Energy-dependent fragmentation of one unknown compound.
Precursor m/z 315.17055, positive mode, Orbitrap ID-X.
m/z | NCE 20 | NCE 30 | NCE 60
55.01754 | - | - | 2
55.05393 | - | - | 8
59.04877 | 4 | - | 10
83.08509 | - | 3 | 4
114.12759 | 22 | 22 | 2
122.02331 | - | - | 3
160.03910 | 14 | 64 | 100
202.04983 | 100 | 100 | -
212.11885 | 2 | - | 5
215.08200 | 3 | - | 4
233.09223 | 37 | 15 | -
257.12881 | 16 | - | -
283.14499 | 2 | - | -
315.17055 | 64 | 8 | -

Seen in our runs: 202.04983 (C11H8NO3+) tops the low-energy scan, 160.03910 (C9H6NO2+) tops the high-energy scan.
{"adduct": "[M+H]+", "fragments": "257.12881 C15H17N2O2+; 233.09223 C12H13N2O3+; 202.04983 C11H8NO3+; 160.03910 C9H6NO2+; 114.12759 C7H16N+; 59.04877 C3H7O+", "formula": "C18H22N2O3", "smiles": "CN(C(=O)CCN1C(=O)c2ccccc2C1=O)C1CCCCC1"}
